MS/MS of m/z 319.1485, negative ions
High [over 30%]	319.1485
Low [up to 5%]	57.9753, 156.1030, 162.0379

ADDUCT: [M-H]-
FORMULA: C17H24N2O2S
GROUPS: ester; benzene ring; piperidine
SMILES: CCOC(=O)C1CCN(C(=S)NCCc2ccccc2)CC1
INSTRUMENT: Orbitrap ID-X
COLLISION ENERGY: NCE 20%
